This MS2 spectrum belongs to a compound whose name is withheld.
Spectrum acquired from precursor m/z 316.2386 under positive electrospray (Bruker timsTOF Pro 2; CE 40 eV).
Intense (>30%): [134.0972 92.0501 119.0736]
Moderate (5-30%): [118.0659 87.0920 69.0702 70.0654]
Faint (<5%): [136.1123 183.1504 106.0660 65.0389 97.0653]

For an [M+H]+ ion, the uncharged species has mass 316.2386 - 1.0073 = 315.2313 Da.
Searched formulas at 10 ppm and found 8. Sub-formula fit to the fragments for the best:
C19H29N3O +0.8 ppm, 99%
C16H30FN3O2 -2.8 ppm, 15%
C12H26FN9 +5.7 ppm, 90%
Evidence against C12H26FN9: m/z 183.1504 is matched only by C10H19N2O+ from C19H29N3O.
Preferred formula C19H29N3O -- +0.8 ppm, RDBE 7, strongest fragment support.
Annotated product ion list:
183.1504 C10H19N2O+, loss of C9H11N
136.1123 C9H14N+, loss of C10H16N2O
134.0972 C9H12N+, loss of C10H18N2O
119.0736 C8H9N+, loss of C11H21N2O
118.0659 C8H8N+, loss of C11H22N2O
92.0501 C6H6N+, loss of C13H24N2O
87.0920 C4H11N2+, loss of C15H19NO
70.0654 C4H8N+, loss of C15H22N2O; pyrrolinium (proline/pyrrolidine immonium)
69.0702 C5H9+, loss of C14H21N3O
Substructure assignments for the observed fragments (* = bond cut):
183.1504 *NC1CCN(C(=O)C2CCCC2)C1
136.1123 *C(CCC)c1cccnc1
134.0972 *C(CCC)c1cccnc1
119.0736 *CCC(*)c1cccnc1
Structure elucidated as C1CCC(C(=O)N2CCC(NC(CCC)c3cccnc3)C2)C1; its formula is C19H29N3O.
